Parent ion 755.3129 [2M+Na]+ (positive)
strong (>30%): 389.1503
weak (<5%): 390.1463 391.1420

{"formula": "C18H26N2O4S", "fragments": "389.1503 C18H26N2NaO4S+", "rdbe": "7", "instrument": "Bruker timsTOF Pro 2", "collision_energy": "40 eV", "ccs": "270.0"}
